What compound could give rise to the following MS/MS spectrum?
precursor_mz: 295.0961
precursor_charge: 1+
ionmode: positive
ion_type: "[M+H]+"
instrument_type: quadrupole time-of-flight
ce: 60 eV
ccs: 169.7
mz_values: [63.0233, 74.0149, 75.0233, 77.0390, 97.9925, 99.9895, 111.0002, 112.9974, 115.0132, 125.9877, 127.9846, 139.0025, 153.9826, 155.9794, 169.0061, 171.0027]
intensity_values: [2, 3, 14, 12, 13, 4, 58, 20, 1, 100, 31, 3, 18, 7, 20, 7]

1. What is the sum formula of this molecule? C13H15ClN4O2
2. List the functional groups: amide, methoxy, benzene ring, aryl chloride
3. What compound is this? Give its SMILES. CCn1cnnc1CNC(=O)c1cc(Cl)ccc1OC
